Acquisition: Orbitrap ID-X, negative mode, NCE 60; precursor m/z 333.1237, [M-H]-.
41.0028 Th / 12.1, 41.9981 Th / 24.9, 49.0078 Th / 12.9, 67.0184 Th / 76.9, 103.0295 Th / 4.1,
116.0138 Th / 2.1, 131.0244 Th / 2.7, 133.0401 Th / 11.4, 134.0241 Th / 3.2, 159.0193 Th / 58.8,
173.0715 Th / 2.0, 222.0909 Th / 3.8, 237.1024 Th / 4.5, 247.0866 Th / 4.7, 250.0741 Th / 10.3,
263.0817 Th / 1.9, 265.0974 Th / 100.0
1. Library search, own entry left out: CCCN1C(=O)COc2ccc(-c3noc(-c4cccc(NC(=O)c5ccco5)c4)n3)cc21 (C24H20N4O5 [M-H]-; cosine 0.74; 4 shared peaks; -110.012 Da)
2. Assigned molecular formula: C20H18N2O3
3. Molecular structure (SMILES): CCc1ccc(C(=O)Nc2cccc(NC(=O)c3ccco3)c2)cc1
4. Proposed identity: N-{3-[(4-ethylbenzoyl)amino]phenyl}-2-furamide
